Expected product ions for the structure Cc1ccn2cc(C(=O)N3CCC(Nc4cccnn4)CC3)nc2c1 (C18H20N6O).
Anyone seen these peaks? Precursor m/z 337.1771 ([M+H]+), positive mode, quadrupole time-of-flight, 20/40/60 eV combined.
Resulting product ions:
77.039, 8
104.051, 8
131.061, 27
159.056, 100
242.131, 9
254.104, 5
337.178, 50
Collision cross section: 177.1
